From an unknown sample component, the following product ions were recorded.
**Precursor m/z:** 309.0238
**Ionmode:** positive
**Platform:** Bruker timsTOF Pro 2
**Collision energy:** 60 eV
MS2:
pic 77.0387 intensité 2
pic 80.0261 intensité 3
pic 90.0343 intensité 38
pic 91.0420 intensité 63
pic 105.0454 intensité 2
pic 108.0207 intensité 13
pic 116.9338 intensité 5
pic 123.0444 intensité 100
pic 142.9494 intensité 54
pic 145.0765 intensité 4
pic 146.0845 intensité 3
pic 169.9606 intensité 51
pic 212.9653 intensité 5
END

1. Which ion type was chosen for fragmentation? [M+H]+
2. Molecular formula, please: C13H13BrN2O2
3. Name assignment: N-(3-bromo-5-methylpyridin-2-yl)-5-ethylfuran-2-carboxamide
4. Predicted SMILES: CCc1ccc(C(=O)Nc2ncc(C)cc2Br)o1
